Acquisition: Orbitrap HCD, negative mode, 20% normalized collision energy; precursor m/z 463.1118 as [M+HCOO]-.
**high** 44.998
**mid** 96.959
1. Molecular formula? C19H22N4O3S2
2. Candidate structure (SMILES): c1(C)ccc(C)cc1Cn1nc2ccc(S(=O)(=O)N3CCSCC3)cn2c1=O
